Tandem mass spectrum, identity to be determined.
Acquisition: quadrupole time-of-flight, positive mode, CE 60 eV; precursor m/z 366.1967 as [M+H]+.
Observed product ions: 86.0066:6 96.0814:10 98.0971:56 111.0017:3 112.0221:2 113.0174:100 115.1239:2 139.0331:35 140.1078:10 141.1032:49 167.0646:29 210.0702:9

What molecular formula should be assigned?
C17H27N5O2S
Identify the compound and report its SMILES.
CC(=O)N1CCCC(CNC(=O)NC2CCN(c3nccs3)CC2)C1
